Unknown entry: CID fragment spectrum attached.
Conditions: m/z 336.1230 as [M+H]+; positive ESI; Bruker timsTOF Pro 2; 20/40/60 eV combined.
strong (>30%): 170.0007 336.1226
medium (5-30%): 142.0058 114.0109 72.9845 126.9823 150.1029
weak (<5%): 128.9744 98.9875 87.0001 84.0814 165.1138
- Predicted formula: C15H18ClN5O2
- Deduced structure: COc1ncc(C(=O)N2CCCCC2c2n[nH]c(C)n2)cc1Cl
